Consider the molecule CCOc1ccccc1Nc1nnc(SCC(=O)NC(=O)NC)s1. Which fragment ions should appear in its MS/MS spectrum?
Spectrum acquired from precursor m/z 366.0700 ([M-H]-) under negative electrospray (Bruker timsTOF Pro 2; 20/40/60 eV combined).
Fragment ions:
309.050 (0.16) [C12H13N4O2S2-] 292.022 (0.81) [C12H10N3O2S2-] 275.061 (0.03)
251.020 (0.54) 218.040 (0.04) [C10H8N3OS-] 174.013 (0.04)
161.072 (0.54) 146.015 (0.09) 132.033 (1.00)
130.008 (0.19) 90.002 (0.08) [C2H4NOS-] 88.994 (0.03)
